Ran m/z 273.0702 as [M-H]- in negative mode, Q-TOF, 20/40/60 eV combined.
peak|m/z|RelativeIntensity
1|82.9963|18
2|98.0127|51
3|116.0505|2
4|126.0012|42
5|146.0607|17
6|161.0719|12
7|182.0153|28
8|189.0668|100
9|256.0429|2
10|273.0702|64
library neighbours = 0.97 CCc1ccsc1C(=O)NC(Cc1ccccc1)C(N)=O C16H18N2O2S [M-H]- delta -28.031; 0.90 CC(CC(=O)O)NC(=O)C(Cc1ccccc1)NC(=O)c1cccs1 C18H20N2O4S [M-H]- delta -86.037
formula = C14H14N2O2S
fragments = 189.0668 C10H9N2O2-; 126.0012 C5H4NOS-; 98.0127 C3H2N2O2-
name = 3-phenyl-2-[(thiophen-2-yl)formamido]propanamide
smiles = NC(=O)C(Cc1ccccc1)NC(=O)c1cccs1
